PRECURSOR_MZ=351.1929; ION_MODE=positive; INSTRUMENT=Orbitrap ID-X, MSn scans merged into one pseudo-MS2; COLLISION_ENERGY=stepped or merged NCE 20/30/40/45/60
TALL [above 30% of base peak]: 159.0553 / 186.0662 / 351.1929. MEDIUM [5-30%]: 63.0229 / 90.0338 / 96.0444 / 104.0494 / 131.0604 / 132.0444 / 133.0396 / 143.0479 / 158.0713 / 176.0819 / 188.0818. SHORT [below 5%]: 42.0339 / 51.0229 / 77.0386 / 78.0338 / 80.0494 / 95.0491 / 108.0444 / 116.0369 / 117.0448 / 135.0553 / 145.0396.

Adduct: [M+H]+
Neutral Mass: 350.1855
Precursor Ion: C19H23N6O+
Fragments: 186.0662 C10H8N3O+; 159.0553 C9H7N2O+; 158.0713 C9H8N3+
Formula: C19H22N6O
Name: 2-(1-methyl-1H-pyrazol-4-yl)-3-[4-(1-methyl-1H-pyrazol-5-yl)piperidine-1-carbonyl]pyridine
Smiles: Cn1cc(-c2ncccc2C(=O)N2CCC(c3ccnn3C)CC2)cn1
